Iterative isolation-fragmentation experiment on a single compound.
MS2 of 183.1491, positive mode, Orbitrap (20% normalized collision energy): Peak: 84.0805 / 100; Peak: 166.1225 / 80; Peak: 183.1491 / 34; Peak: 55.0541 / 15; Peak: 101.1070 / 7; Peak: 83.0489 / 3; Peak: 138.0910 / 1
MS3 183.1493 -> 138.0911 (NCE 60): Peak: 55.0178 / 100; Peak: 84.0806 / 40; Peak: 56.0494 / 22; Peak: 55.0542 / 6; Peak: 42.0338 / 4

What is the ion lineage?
C10H19N2O+ -(C2H7N)-> C8H12NO+
Q: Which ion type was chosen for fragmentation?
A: [M+H]+
Q: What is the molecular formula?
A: C10H18N2O
Q: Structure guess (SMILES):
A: NC1CCCN(C(=O)C2CCC2)C1
